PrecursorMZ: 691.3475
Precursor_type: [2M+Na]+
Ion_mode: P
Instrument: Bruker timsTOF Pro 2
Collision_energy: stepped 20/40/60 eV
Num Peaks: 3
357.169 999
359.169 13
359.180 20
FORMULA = C20H22N4O
FRAGMENTS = 357.169 C20H22N4NaO+
